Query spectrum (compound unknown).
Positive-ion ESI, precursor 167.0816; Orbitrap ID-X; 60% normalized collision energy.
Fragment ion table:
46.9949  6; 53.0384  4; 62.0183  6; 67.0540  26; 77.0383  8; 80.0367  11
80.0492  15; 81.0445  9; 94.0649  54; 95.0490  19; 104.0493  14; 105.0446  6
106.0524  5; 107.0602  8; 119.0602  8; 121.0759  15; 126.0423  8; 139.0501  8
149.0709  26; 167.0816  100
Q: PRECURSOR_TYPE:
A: [M+H]+
Q: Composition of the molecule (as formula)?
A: C8H10N2O2
Q: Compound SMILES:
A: O=C(O)c1ncn2c1CCCC2
